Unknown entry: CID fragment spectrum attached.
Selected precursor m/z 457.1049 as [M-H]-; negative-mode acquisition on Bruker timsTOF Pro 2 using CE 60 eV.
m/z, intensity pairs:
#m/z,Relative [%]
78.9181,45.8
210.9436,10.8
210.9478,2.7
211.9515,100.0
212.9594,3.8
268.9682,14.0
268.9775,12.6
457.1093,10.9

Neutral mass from [M-H]-: 457.1049 + 1.0073 = 458.1122 Da.
Elemental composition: C22H24BrFN4O, +0.9 ppm, RDBE 12.
Subformula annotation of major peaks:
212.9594 C8H5BrFN-, loss of C14H18N3O
211.9515 C8H4BrFN-, loss of C14H19N3O
210.9436 C8H3BrFN-, loss of C14H20N3O
78.9181 Br-, loss of C22H23FN4O; bromide
Match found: C22H24BrFN4O / CN(CCC1CCN(c2ccncc2)CC1)C(=O)c1cc2c(F)cc(Br)cc2[nH]1
